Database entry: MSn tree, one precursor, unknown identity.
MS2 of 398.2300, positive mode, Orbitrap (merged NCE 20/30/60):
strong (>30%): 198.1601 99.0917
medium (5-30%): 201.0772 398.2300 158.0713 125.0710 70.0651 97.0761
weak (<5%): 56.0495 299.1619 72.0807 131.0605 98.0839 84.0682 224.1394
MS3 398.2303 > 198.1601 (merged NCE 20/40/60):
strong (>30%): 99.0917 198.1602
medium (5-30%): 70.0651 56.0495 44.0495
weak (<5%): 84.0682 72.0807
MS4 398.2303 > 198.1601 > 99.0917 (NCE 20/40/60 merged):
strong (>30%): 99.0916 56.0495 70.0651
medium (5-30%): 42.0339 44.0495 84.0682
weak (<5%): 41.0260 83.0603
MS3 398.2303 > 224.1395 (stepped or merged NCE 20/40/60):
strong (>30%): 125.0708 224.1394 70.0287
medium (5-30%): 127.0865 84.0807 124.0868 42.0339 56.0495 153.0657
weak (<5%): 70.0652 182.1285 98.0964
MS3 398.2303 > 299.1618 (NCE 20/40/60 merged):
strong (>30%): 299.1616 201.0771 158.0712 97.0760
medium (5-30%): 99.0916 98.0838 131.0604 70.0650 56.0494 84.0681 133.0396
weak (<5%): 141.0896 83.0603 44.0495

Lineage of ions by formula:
C20H28N7O2+ -(C10H8N4O)-> C10H20N3O+ -(C5H9NO)-> C5H11N2+
C20H28N7O2+ -(C9H10N4)-> C11H18N3O2+
C20H28N7O2+ -(C5H9NO)-> C15H19N6O+
Adduct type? [M+H]+
Molecular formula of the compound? C20H27N7O2
Suggested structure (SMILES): O=C(CN1CCN(C(=O)NCc2cccnc2-n2ccnc2)CC1)N1CCCC1
